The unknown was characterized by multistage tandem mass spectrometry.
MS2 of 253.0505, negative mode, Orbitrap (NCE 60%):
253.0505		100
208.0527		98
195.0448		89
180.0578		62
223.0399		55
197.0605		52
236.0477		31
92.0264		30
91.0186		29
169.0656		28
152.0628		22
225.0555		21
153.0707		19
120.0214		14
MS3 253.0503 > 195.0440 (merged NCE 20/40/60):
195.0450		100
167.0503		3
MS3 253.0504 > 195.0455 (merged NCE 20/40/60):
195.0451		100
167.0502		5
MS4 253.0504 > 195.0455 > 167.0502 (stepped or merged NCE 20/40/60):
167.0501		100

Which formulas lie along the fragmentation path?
C15H9O4- -(C2H2O2)-> C13H7O2- -(CO)-> C12H7O-
1. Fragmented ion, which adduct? [M-H]-
2. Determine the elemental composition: C15H10O4
3. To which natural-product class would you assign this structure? Shikimates and Phenylpropanoids > Flavonoids > Flavonols
4. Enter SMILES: c1ccccc1-c1oc2cc(O)ccc2c(=O)c1O
5. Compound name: 3,7-dihydroxyflavone
